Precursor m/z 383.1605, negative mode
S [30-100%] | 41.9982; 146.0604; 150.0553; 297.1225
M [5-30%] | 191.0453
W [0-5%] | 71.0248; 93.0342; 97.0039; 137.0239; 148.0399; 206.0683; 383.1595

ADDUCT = [M-H]-
CANDIDATE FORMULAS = C11H22F2N8O5 (-0.9 ppm), C21H24N2O5 (-1.9 ppm), C15H29ClN2O7 (+3.8 ppm); 45 CHNOPSFCl formulas within 5 ppm
FORMULA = C21H24N2O5
PRECURSOR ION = C21H23N2O5-
FRAGMENTS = 150.0553 C8H8NO2-; 146.0604 C9H8NO-; 41.9982 CNO-
DIAGNOSTIC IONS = 41.9982 = cyanate
SMILES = N(CCC(=O)OC)C(=O)C(Cc1ccccc1)NC(=O)c1ccc(OC)cc1
INSTRUMENT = Orbitrap ID-X, MSn scans merged into one pseudo-MS2
COLLISION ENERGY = stepped or merged NCE 15/20/40/60
